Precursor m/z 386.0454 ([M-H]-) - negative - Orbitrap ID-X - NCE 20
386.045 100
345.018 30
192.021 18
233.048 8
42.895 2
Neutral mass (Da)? 387.0541. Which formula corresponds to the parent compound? C19H15Cl2N3O2. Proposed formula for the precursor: C19H14Cl2N3O2-. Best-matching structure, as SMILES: Cc1cc(C(=CNc2ccc(Cl)cc2)C(=O)Nc2ccc(Cl)cc2)on1. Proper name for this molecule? CCMI.
